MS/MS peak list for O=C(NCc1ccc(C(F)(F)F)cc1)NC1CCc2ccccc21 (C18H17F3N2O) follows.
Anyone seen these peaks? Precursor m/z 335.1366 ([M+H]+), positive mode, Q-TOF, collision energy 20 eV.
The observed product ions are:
117.070 : 77%
159.042 : 5%
219.075 : 100%
335.137 : 4%
CCS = 175.5
